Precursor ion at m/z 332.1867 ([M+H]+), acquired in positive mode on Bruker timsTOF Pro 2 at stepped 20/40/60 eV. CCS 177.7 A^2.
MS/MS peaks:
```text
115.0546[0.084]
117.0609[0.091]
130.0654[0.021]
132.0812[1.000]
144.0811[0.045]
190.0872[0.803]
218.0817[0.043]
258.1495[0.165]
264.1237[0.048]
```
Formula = C19H25NO4
Smiles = CCOC(=O)C1(NC(=O)COC2CCCC2)Cc2ccccc2C1
